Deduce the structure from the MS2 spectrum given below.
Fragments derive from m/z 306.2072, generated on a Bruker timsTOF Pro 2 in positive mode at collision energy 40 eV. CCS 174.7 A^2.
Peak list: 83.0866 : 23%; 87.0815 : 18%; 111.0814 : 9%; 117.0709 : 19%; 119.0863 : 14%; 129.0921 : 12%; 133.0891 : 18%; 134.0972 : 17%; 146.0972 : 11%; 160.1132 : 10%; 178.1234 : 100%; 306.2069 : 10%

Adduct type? [M+H]+
Precursor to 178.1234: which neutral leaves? C7H12O2
Deduce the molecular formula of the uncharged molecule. C18H27NO3
Which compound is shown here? 3,3-dimethyl-5-[2-(2-methylphenyl)morpholin-4-yl]pentanoic acid
Structure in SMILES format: Cc1ccccc1C1CN(CCC(C)(C)CC(=O)O)CCO1
